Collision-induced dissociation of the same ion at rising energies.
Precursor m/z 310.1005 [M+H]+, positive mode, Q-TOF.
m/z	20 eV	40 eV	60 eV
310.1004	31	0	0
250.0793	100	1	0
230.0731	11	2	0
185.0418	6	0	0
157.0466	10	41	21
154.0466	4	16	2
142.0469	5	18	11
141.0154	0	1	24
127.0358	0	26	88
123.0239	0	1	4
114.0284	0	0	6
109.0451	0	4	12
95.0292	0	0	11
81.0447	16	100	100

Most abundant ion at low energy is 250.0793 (C12H10F2N3O+); at high energy it is 81.0447 (C4H5N2+).
{"formula": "C14H13F2N3O3", "smiles": "COC(=O)C(NC(=O)Cn1cccn1)c1cc(F)ccc1F", "name": "methyl 2-(2,5-difluorophenyl)-2-[2-(1H-pyrazol-1-yl)acetamido]acetate"}
